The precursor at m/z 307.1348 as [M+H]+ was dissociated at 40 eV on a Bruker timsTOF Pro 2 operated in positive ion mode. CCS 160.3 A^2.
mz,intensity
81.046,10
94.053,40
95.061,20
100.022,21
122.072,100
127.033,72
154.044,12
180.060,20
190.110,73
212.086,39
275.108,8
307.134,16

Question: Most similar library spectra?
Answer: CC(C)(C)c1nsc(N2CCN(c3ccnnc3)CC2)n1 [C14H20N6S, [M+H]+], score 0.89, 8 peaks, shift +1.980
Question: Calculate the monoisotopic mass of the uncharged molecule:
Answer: 306.1263
Question: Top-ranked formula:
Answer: C13H18N6OS
Question: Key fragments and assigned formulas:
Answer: 212.086 C9H14N3OS+; 180.060 C8H10N3S+; 154.044 C6H8N3S+; 127.033 C5H7N2S+; 122.072 C6H8N3+
Question: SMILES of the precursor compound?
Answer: COCCc1nsc(N2CCN(c3ccnnc3)CC2)n1
